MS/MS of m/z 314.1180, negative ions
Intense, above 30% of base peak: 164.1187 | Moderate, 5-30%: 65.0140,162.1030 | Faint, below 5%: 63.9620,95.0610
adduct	[M-H]-
neutral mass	315.1253
formula	C13H21N3O4S
fragments	164.1187 C9H14N3-; 162.1030 C9H12N3-; 95.0610 C5H7N2-; 65.0140 C3HN2-
smiles	CCCS(=O)(=O)N1CCCC(c2nc(C(=O)O)c(C)[nH]2)C1
name	4-methyl-2-[1-(propane-1-sulfonyl)piperidin-3-yl]-1H-imidazole-5-carboxylic acid
instrument	Orbitrap ID-X
collision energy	NCE 60%
